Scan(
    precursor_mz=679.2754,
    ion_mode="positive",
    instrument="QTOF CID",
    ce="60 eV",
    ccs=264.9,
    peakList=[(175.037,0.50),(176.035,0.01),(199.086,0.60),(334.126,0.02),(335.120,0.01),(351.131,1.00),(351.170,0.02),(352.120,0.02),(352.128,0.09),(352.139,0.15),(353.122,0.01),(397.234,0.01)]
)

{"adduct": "[2M+Na]+", "formula": "C18H20N2O4", "smiles": "C(=O)(Nc1ccc2oc(C(C)C)nc2c1)C1CC=CCC1C(=O)O"}
